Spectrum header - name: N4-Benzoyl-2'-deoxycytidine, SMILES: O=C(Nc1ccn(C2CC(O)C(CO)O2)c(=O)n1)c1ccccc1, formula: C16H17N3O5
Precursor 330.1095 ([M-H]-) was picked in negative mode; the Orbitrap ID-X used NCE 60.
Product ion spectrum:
abundant (over 30%): 41.998 [CNO-],91.029. less abundant (5 to 30%): 66.034,169.039,197.071. low abundance (up to 5%): 93.045,170.060,171.055.
